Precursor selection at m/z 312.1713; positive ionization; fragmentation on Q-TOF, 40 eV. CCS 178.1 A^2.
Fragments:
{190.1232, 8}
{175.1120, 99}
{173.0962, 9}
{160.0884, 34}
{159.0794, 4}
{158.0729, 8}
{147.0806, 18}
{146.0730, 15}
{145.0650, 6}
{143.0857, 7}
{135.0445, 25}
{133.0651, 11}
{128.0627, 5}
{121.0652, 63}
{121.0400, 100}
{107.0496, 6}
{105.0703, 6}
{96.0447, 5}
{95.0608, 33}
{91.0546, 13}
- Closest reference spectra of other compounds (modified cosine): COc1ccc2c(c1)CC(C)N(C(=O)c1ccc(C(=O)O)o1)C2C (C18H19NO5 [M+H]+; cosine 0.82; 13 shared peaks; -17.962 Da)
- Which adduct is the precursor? [M+H]+
- Formulas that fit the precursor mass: C18H21N3O2 (+2.1 ppm), C16H26NO3P (-3.2 ppm), C8H19F2N9O2 (+3.4 ppm), C13H27FNO4P (-6.9 ppm); 26 CHNOPSFCl formulas within 10 ppm
- Which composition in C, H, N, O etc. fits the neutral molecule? C18H21N3O2
- Tentative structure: c1ccc(C2CC(C)CN2C(=O)Nc2ccncc2)cc1OC
